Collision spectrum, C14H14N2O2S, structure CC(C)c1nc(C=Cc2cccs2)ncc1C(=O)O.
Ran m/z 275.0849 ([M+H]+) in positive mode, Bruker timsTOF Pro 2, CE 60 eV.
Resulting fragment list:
++ [5-30%]: 77.0392, 200.0410 [C11H8N2S+]. +++ [30-100%]: 80.0501, 81.0574, 94.0659, 109.0114 [C6H5S+], 136.0226, 215.0647 [C12H11N2S+].
Collision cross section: 167.3
